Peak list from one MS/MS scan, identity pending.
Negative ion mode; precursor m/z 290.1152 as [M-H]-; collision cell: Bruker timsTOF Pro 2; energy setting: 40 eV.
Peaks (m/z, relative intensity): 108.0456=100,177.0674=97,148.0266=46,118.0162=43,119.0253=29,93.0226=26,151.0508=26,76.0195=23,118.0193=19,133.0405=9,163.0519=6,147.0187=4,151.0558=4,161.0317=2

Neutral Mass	291.1219
Precursor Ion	C14H16N3O4-
Fragments	177.0674 C9H9N2O2-, 148.0266 C7H4N2O2-, 119.0253 C6H3N2O-, 108.0456 C6H6NO-, 93.0226 C5H3NO-
Formula	C14H17N3O4
Rdbe	8
Groups	amide; imide; methoxy; pyridine
Smiles	O(C)c1ccc(C(=O)NC2CC(=O)N(C(C)C)C2=O)cn1
